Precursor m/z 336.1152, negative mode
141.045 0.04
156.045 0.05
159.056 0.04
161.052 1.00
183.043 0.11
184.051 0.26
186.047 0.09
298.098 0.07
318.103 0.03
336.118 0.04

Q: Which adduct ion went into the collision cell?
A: [M-H]-
Q: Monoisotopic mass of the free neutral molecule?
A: 337.1227
Q: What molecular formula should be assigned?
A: C19H16FN3O2
Q: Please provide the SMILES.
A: O=C(NC1c2ccccc2CC1O)c1c[nH]nc1-c1ccccc1F
Q: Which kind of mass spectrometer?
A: Bruker timsTOF Pro 2
Q: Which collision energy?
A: 40 eV
Q: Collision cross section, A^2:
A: 192.2
